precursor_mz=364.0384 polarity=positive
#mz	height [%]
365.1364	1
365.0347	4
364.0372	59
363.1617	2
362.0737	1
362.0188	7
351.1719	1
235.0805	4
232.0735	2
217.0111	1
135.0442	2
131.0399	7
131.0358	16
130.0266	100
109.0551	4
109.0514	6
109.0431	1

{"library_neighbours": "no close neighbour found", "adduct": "[M+Na]+", "candidate_formulas": "C15H16ClNO4S (+0.9 ppm), C12H14ClF2NO6 (+4.1 ppm), C10H8FN7O6 (-8.3 ppm), C9H5F6N7O (+9.4 ppm); 104 CHNOPSFCl formulas within 10 ppm", "formula": "C15H16ClNO4S", "fragments": "130.0266 C6H5NNaO+", "groups": "phenol, aniline nitrogen, sulfonamide, benzene ring, aryl chloride", "smiles": "O=S(=O)(Nc1ccccc1O)c1ccc(Cl)c(OCCC)c1", "instrument": "Bruker timsTOF Pro 2", "collision_energy": "20 eV", "ccs": "189.8"}
